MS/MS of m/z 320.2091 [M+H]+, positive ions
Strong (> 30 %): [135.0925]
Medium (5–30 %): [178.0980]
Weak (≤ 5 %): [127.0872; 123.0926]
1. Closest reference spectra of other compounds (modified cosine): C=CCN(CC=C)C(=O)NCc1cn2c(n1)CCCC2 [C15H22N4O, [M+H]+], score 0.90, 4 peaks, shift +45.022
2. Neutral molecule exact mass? 319.2008
3. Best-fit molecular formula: C16H25N5O2
4. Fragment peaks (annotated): 178.0980 C9H12N3O+; 135.0925 C8H11N2+
5. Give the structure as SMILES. O=C(C)N1CCCN(C(=O)NCc2cn3c(n2)CCCC3)CC1
6. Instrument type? Bruker timsTOF Pro 2
7. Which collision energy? 40 eV
8. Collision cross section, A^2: 171.7
